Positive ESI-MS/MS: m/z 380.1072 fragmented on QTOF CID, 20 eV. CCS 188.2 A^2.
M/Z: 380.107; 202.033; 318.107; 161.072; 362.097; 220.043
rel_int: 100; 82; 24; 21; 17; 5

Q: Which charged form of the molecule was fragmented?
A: [M+H]+
Q: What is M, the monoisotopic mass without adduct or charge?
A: 379.0991
Q: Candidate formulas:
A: C20H17N3O3S (+2.3 ppm), C13H27Cl2NO5S (+3.2 ppm), C13H25F3NO2PS2 (-4.5 ppm), C10H23FN3O7PS (+5.5 ppm); 138 CHNOPSFCl formulas within 10 ppm
Q: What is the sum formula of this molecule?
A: C20H17N3O3S
Q: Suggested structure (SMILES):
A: Cc1ccc(-c2nc(C(=O)Nc3ccccc3N3CCOC3=O)cs2)cc1
